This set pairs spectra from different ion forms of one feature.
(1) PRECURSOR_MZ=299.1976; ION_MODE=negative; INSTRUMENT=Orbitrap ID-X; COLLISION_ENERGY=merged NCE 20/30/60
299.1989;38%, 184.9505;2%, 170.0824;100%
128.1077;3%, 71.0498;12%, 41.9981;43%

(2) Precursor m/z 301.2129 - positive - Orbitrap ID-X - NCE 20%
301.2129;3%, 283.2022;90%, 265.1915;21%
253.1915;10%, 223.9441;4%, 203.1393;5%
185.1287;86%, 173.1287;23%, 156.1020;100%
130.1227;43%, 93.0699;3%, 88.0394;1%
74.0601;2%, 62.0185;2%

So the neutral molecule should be 300.2049 from 299.1976 as [M-H]-, 300.2056 from 301.2129 as [M+H]+.
Chemical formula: C15H28N2O4
Determine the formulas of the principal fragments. from the [M+H]+ precursor, 283.2022 C15H27N2O3+, 185.1287 C9H17N2O2+, 173.1287 C8H17N2O2+, 156.1020 C8H14NO2+, 130.1227 C7H16NO+
What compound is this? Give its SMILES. CC(C)C1CN(C(=O)NCCC2(O)CCOCC2)CCO1
